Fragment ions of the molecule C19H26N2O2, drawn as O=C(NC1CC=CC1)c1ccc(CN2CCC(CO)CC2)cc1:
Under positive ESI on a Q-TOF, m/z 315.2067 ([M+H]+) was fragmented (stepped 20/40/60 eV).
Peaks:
* 77.0386;5 C6H5+
* 79.0540;4 C6H7+
* 90.0464;2 C7H6+
* 91.0542;7 C7H7+
* 106.0653;93 C7H8N+
* 107.0493;3 C7H7O+
* 114.0917;3 C6H12NO+
* 134.0606;55 C8H8NO+
* 142.0777;4 C11H10+
* 157.1016;4 C12H13+
* 200.1078;5 C13H14NO+
* 315.2074;100 C19H27N2O2+
CCS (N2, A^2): 188.8
